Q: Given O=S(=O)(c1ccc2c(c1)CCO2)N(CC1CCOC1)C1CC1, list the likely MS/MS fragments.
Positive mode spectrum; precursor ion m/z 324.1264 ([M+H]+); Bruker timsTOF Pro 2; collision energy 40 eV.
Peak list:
{70.0652;8  82.0650;3  83.0495;3  91.0545;20  96.0808;3  98.0605;3  112.0760;7  113.0837;2  119.0495;100  135.0446;39  140.1067;2  147.0549;3  167.0162;15  183.0114;22}
